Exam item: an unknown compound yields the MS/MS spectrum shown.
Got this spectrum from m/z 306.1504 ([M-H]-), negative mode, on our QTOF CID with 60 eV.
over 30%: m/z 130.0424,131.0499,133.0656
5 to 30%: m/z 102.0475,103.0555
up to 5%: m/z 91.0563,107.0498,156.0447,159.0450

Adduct [M-H]- -> M = 306.1504 + 1.0073 = 307.1577 Da
Candidates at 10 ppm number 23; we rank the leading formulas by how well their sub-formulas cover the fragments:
C20H21NO2 +1.5 ppm, 100%
C17H22FNO3 -2.3 ppm, 100%
C17H25NO2S -9.5 ppm, 100%
Both C20H21NO2 and C17H22FNO3 account for the product ions equally. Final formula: C20H21NO2 (+1.5 ppm, RDBE 11).
Given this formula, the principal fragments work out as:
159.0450 C10H7O2-, loss of C10H13N
133.0656 C9H9O-, loss of C11H11NO
131.0499 C9H7O-, loss of C11H13NO
130.0424 C9H6O-, loss of C11H14NO
103.0555 C8H7-, loss of C12H13NO2
102.0475 C8H6-, loss of C12H14NO2
The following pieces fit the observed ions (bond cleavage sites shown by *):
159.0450 *C(=O)C1CCc2cccc(O)c21
133.0656 *C1CCc2cccc(O)c21
131.0499 *C1CCc2cccc(O)c21
Output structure O=C(NCC1(c2ccccc2)CC1)C1CCc2cccc(O)c21, formula C20H21NO2.
